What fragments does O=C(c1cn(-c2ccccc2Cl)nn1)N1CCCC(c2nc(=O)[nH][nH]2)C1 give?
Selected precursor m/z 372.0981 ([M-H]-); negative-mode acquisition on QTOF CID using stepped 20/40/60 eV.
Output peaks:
> 30 %: m/z 167.094 [C7H11N4O-]
5–30 %: m/z 193.017; 316.087; 344.092
≤ 5 %: m/z 165.078 [C7H9N4O-]; 273.080; 288.091
